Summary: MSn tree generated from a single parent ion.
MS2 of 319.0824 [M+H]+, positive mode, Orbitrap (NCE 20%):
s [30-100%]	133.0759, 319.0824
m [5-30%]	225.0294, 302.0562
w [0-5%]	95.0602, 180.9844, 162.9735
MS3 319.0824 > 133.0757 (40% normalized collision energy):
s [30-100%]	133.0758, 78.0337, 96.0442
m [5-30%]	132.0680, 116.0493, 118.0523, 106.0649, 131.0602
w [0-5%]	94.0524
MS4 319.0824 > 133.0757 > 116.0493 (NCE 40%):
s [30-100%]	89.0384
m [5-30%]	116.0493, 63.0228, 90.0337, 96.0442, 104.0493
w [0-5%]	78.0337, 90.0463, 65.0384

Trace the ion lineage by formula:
C15H13F2N4S+ -(C7H4F2N2S)-> C8H9N2+ -(H3N)-> C8H6N+
{"formula": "C15H12F2N4S", "smiles": "Fc1cc(F)c2nc(NC3CN(c4ccccn4)C3)sc2c1"}
